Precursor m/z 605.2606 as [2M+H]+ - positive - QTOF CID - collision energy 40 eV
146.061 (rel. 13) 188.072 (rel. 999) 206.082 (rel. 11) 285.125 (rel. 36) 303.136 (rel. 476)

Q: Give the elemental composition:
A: C16H18N2O4
Q: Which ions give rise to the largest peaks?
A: 303.136 C16H19N2O4+; 285.125 C16H17N2O3+; 188.072 C11H10NO2+
Q: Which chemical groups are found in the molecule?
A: carboxylic acid; amide; benzene ring
Q: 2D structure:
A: c1c(C(=O)NC2CC(C(=O)O)C2)ccc2c1CCN2C(C)=O
